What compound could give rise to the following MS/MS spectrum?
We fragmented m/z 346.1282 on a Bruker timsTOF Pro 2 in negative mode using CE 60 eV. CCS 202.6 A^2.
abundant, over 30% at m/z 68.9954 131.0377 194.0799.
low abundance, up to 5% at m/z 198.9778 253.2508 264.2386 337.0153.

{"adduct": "[M-H]-", "formula": "C16H20F3NO4", "smiles": "COc1cccc(C(C(=O)O)N2CCC(OC)(C(F)(F)F)CC2)c1"}
